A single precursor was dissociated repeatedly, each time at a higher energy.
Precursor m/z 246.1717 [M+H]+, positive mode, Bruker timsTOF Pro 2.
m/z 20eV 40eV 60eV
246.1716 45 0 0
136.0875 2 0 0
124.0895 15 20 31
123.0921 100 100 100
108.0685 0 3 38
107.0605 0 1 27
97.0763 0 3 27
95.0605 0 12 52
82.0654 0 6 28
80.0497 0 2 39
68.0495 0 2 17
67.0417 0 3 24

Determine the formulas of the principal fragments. 123.0921 C7H11N2+, 108.0685 C6H8N2+, 107.0605 C6H7N2+, 97.0763 C5H9N2+, 95.0605 C5H7N2+, 80.0497 C5H6N+
Candidate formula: C13H19N5
Structure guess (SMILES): CCc1nn(C)cc1CNc1nc(C)cnc1C
